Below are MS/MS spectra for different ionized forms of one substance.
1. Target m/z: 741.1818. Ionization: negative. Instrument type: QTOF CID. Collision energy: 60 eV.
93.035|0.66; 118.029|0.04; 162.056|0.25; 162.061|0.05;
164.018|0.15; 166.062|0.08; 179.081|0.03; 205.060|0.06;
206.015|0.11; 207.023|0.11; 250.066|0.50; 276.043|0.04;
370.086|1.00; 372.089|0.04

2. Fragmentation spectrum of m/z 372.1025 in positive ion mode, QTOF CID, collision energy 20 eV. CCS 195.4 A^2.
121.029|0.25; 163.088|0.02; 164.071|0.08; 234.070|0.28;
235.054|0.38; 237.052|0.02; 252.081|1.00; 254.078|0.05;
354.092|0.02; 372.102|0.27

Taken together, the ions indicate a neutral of 371.0945 from 741.1818 as [2M-H]-, 371.0952 from 372.1025 as [M+H]+.
Formula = C18H17N3O4S
Fragments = from the [M+H]+ precursor, 252.081 C11H14N3O2S+; 235.054 C11H11N2O2S+; 234.070 C11H12N3OS+; 164.071 C9H10NO2+; 121.029 C7H5O2+
Smiles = c1cc(C(=O)NCCNC(=O)c2nc(-c3cccs3)oc2C)ccc1O
